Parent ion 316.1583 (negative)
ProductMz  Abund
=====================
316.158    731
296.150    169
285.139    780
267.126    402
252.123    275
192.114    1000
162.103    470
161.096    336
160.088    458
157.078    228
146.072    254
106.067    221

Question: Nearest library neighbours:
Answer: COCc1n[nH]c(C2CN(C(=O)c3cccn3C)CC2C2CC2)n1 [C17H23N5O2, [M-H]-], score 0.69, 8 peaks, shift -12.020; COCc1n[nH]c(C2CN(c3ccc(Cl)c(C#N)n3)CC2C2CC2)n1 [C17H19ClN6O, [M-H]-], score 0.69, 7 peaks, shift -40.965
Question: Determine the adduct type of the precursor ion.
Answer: [M-H]-
Question: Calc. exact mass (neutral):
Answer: 317.1652
Question: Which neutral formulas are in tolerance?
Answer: C18H24ClN3 (-0.9 ppm), C16H20FN5O (+1.2 ppm), C15H25ClFN3O (-4.5 ppm), C16H25F2NOS (+9.7 ppm); 25 CHNOPSFCl formulas within 10 ppm
Question: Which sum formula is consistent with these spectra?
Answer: C16H20FN5O
Question: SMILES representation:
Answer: COCc1n[nH]c(C2CN(c3ncccc3F)CC2C2CC2)n1
Question: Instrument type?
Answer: Bruker timsTOF Pro 2
Question: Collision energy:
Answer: 40 eV
Question: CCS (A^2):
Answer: 180.0
